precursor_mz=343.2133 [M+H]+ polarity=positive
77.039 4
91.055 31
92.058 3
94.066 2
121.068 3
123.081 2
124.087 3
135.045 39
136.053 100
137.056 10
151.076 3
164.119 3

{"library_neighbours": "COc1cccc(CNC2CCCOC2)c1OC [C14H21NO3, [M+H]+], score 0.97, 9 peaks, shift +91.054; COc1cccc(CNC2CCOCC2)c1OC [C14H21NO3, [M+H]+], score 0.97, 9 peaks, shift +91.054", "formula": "C19H26N4O2", "fragments": "164.119 C9H14N3+; 151.076 C9H11O2+; 135.045 C8H7O2+; 124.087 C6H10N3+; 91.055 C7H7+; 77.039 C6H5+", "diagnostic_ions": "91.055 = benzyl/tropylium; 77.039 = phenyl", "groups": "methoxy; tertiary amine; benzene ring; pyrrolidine", "smiles": "COc1cccc(CN2CCCC2c2ccc(N(C)C)nn2)c1OC", "name": "6-{1-[(2,3-dimethoxyphenyl)methyl]pyrrolidin-2-yl}-N,N-dimethylpyridazin-3-amine", "instrument": "Bruker timsTOF Pro 2", "collision_energy": "60 eV", "ccs": "181.3"}
